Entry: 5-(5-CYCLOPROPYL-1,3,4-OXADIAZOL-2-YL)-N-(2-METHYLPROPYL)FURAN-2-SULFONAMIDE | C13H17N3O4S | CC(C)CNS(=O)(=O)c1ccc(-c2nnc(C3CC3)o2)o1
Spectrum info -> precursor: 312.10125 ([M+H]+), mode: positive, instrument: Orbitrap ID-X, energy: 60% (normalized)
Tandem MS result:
(41.03843 30)
(55.01757 8)
(57.06961 47)
(63.98481 14)
(65.03824 15)
(68.04912 27)
(69.03313 100)
(79.05375 8)
(80.01268 10)
(91.05383 15)
(94.02829 16)
(95.01229 23)
(104.04910 10)
(110.02322 9)
(110.09606 28)
(119.05996 16)
(147.05499 30)
(163.04979 24)
(173.00119 15)
(173.98543 9)
